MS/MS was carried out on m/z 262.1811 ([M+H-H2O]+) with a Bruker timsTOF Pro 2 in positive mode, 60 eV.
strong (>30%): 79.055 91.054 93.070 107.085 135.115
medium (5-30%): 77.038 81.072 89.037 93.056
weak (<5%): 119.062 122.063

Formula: C16H25NO3
Smiles: C12CC3CC(C1)CC(C(=O)NC(C(=O)O)C(C)C)(C3)C2
Name: 2-[(adamantan-1-yl)formamido]-3-methylbutanoic acid
